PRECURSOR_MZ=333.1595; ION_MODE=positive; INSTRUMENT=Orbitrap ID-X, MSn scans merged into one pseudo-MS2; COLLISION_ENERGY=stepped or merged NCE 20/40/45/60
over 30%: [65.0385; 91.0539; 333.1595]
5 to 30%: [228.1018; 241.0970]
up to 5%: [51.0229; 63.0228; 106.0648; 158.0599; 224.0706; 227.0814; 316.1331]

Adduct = [M+H]+
Neutral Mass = 332.1525
Formula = C21H20N2O2
Precursor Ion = C21H21N2O2+
Fragments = 316.1331 C21H18NO2+; 241.0970 C14H13N2O2+; 91.0539 C7H7+
Smiles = CC(=NCc1ccccc1)c1c(O)c2cccc3c2n(c1=O)CCC3
